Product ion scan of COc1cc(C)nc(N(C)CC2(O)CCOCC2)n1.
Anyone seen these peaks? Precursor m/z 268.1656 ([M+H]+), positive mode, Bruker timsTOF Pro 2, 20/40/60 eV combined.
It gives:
strong (>30%): 250.155 268.166
medium (5-30%): 154.098 97.065 166.098 220.145 123.056 84.044 152.082
weak (<5%): 190.098 77.039 95.061
Collision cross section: 158.9
